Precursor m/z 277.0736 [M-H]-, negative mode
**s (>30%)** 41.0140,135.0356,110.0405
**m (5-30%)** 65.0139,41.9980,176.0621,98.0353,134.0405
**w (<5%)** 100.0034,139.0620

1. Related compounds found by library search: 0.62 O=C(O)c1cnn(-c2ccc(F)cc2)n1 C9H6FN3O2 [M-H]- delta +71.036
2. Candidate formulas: C10H13F3N4S (-1.5 ppm), C15H10N4O2 (+1.8 ppm), C12H11FN4O3 (-2.3 ppm), C14H15ClN2O2 (-4.8 ppm); 19 CHNOPSFCl formulas within 5 ppm
3. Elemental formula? C12H11FN4O3
4. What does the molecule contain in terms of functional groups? carboxylic acid; amide; benzene ring; aryl fluoride
5. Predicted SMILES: Cc1nc(C(=O)NCC(=O)O)nn1-c1ccc(F)cc1
6. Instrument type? Orbitrap ID-X
7. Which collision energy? 60% (normalized)
